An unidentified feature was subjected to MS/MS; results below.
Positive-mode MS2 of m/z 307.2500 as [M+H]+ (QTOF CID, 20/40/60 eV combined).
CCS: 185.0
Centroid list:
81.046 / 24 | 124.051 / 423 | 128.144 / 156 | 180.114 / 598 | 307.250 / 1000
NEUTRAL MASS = 306.2420
PRECURSOR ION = C17H31N4O+
FRAGMENTS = 180.114 C9H14N3O+; 128.144 C8H18N+; 124.051 C5H6N3O+
FORMULA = C17H30N4O
RDBE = 5
GROUPS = urea; pyrazole
SMILES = Cc1c(NC(=O)N2CCCC(C)(C)CC2)cnn1CC(C)C
NAME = 4,4-dimethyl-N-[5-methyl-1-(2-methylpropyl)-1H-pyrazol-4-yl]azepane-1-carboxamide
